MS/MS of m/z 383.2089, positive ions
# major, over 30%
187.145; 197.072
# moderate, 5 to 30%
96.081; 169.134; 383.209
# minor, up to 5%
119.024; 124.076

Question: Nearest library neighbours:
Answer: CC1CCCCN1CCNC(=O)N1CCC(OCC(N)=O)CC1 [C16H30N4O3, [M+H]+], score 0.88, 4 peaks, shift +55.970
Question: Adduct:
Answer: [M+H]+
Question: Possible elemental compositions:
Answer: C21H26N4O3 (+3.0 ppm), C12H31N8O2PS (-3.2 ppm), C17H31FO8 (+3.5 ppm), C21H34O2S2 (+4.2 ppm), C18H32F2O4S (+7.0 ppm); 58 CHNOPSFCl formulas within 10 ppm
Question: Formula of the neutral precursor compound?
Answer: C21H26N4O3
Question: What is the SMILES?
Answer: CN(C)C(=O)CC1(O)CCCN(C(=O)Nc2ccnc(-c3ccccc3)c2)C1
Question: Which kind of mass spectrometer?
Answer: Bruker timsTOF Pro 2
Question: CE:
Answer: stepped 20/40/60 eV
Question: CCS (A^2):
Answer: 195.5
